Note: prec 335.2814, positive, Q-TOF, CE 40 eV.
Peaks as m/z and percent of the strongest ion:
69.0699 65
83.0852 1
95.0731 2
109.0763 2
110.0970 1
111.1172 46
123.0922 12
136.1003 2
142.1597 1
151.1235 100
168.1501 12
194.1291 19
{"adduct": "[M+H]+", "formula": "C19H34N4O", "smiles": "Cc1nn(C)c(C)c1CC(C)NC(=O)N(C)C(C)C1CCCCC1"}
